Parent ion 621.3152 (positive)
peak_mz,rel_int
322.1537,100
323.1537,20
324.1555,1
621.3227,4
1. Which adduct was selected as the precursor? [2M+Na]+
2. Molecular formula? C17H21N3O2
3. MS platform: Bruker timsTOF Pro 2
4. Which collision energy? 20 eV
5. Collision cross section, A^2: 244.2
